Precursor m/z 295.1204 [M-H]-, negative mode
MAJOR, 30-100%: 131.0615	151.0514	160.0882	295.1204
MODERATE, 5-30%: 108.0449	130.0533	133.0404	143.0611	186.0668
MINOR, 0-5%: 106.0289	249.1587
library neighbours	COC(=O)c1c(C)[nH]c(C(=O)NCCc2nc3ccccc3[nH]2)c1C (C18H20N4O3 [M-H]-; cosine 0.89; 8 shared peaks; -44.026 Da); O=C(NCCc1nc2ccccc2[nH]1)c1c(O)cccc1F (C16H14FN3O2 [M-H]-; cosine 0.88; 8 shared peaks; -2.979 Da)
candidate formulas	C16H16N4O2 (+1.2 ppm), C15H21ClN2O2 (-5.0 ppm), C10H18F2N4O4 (-6.5 ppm); 28 CHNOPSFCl formulas within 10 ppm
formula	C16H16N4O2
precursor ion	C16H15N4O2-
fragments	186.0668 C10H8N3O-, 160.0882 C9H10N3-, 151.0514 C7H7N2O2-, 131.0615 C8H7N2-, 130.0533 C8H6N2-
smiles	Cc1ccc(C(=O)NCCc2nc3ccccc3[nH]2)c(=O)[nH]1
name	N-[2-(1H-1,3-benzodiazol-2-yl)ethyl]-6-methyl-2-oxo-1,2-dihydropyridine-3-carboxamide
instrument	Bruker timsTOF Pro 2
collision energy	stepped 20/40/60 eV
ccs	181.3
